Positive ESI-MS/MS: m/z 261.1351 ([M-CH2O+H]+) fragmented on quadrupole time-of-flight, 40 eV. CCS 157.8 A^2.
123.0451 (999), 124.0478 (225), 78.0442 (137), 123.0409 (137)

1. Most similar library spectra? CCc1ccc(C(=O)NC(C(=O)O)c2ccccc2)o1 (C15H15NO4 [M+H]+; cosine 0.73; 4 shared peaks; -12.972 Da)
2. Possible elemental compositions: C9H21F3N4OS (-1.5 ppm), C14H18N4O3 (+1.7 ppm), C9H19ClN8O (+4.7 ppm), C14H18F4N2 (-7.7 ppm), C14H21ClF2N2 (+7.8 ppm); 18 CHNOPSFCl formulas within 10 ppm
3. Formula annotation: C14H18N4O3
4. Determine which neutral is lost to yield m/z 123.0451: C6H10N4
5. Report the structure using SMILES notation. COC1CN(C(=O)c2oc(C)cc2C)CC1c1c[nH]nn1
